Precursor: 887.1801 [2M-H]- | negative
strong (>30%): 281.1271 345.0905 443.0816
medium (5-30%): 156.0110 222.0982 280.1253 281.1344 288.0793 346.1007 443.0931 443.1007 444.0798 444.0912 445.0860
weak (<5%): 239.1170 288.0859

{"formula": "C20H20N4O4S2", "smiles": "c1ccc(C(CC(=O)Nc2ccc(S(=O)(=O)Nc3nccs3)cc2)NC(C)=O)cc1", "name": "3-acetamido-3-phenyl-N-{4-[(1,3-thiazol-2-yl)sulfamoyl]phenyl}propanamide", "instrument": "Bruker timsTOF Pro 2", "collision_energy": "60 eV", "ccs": "285.7"}
